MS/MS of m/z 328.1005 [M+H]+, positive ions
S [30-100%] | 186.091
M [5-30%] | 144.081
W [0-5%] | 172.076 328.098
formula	C18H17NO3S
precursor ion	C18H18NO3S+
fragments	186.091 C12H12NO+, 144.081 C10H10N+
groups	sulfone; benzene ring
name	3,5-dimethyl-4-[phenyl(phenylsulfonyl)methyl]isoxazole
smiles	Cc1noc(C)c1C(c1ccccc1)S(=O)(=O)c1ccccc1
instrument	Orbitrap ID-X
collision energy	NCE 30
